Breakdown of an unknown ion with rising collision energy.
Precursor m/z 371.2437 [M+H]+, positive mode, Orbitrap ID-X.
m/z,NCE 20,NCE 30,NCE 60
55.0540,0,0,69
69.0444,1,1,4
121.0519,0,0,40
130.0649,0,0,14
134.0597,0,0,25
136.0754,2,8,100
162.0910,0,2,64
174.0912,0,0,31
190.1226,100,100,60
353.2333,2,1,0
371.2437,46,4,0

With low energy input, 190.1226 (C12H16NO+) is the prominent product ion; with high energy input, 136.0754 (C8H10NO+) is.
1. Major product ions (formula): 190.1226 C12H16NO+; 174.0912 C11H12NO+; 162.0910 C10H12NO+; 136.0754 C8H10NO+; 134.0597 C8H8NO+; 130.0649 C9H8N+; 55.0540 C4H7+
2. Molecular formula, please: C21H30N4O2
3. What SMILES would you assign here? c1cccc(OC)c1N1CCC(NC2CC(Cn3cccn3)CC2O)CC1
